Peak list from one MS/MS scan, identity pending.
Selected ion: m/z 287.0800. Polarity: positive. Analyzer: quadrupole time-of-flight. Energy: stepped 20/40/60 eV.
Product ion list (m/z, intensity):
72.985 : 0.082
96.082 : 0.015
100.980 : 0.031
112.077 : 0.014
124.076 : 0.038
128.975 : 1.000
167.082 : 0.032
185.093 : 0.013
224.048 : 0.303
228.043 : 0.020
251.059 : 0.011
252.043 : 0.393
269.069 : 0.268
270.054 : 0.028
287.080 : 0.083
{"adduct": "[M+H]+", "neutral_mass": "286.0720", "precursor_ion": "C12H16ClN2O4+", "fragments": "269.069 C12H14ClN2O3+, 252.043 C12H11ClNO3+, 224.048 C11H11ClNO2+, 128.975 C5H2ClO2+, 72.985 C3H2Cl+", "neutral_losses": "H2O (water) to 269.069", "formula": "C12H15ClN2O4", "rdbe": "6", "groups": "amide, alcohol, piperidine, furan, aryl chloride", "smiles": "NC(=O)CC1(O)CCCN(C(=O)c2ccc(Cl)o2)C1"}
